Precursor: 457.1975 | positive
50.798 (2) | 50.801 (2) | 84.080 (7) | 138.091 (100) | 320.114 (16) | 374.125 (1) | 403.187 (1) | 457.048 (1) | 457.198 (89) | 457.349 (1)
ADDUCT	[M+H]+
NEUTRAL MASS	456.1910
CANDIDATE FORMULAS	C24H34ClFO3S (+0.2 ppm), C25H24N6O3 (-1.7 ppm), C22H30F2N2O4S (+1.7 ppm), C19H28F4N2O6 (+4.1 ppm); 107 CHNOPSFCl formulas within 5 ppm
FORMULA	C25H24N6O3
FRAGMENTS	320.114 C17H14N5O2+; 138.091 C8H12NO+; 84.080 C5H10N+
SMILES	C=CC(=O)N1CCCC(n2c(=O)n(-c3ccc(Oc4ccccc4)cc3)c3c(N)ncnc32)C1
INSTRUMENT	Orbitrap ID-X
COLLISION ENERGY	NCE 20
